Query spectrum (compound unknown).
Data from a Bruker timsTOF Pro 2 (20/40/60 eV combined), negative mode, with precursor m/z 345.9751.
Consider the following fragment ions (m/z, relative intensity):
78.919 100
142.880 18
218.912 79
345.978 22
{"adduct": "[M-H]-", "formula": "C12H14BrNO4S", "smiles": "CC1CCN(S(=O)(=O)c2ccccc2Br)C1C(=O)O"}
